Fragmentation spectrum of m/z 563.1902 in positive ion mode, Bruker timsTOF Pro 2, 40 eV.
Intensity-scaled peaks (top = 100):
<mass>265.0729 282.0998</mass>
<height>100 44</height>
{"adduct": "[2M+H]+", "formula": "C14H11N5O2", "groups": "amide; benzene ring; pyridine; pyrazole", "smiles": "[nH]1nc(C(N)=O)c2cc(NC(=O)c3cccnc3)ccc12"}
